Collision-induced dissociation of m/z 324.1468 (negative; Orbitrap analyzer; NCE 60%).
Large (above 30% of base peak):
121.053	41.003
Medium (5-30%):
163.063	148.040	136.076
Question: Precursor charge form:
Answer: [M-H]-
Question: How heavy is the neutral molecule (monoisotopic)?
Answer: 325.1539
Question: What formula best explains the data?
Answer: C17H19N5O2
Question: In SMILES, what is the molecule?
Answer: n1cc(NCCC(=O)Nc2ccc(OC)cc2C)n2ccncc12
Question: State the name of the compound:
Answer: 3-({IMIDAZO[1,2-A]PYRAZIN-3-YL}AMINO)-N-(4-METHOXY-2-METHYLPHENYL)PROPANAMIDE
